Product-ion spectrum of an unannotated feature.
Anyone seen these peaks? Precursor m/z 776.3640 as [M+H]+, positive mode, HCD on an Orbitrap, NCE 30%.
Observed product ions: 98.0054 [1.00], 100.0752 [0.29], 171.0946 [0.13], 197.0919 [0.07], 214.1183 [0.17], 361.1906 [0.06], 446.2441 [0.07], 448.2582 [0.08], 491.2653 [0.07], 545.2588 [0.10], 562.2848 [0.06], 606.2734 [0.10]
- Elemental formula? C40H53N7O5S2
- What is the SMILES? C1CN(CCC(NC(=O)N(C)Cc2csc(C(C)C)n2)C(=O)NC(CCC(Cc2ccccc2)NC(=O)OCc2cncs2)Cc2ccccc2)CCO1
- Putative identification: Cobicistat
